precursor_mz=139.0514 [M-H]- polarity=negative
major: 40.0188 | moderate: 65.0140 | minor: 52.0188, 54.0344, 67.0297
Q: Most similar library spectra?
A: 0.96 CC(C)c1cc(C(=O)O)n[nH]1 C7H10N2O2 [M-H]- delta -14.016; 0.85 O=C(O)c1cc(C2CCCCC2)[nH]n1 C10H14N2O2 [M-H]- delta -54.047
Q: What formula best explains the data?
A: C6H8N2O2
Q: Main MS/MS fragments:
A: 65.0140 C3HN2-
Q: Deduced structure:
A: CCc1cc(C(=O)O)n[nH]1
Q: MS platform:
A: Orbitrap ID-X
Q: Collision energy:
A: NCE 60
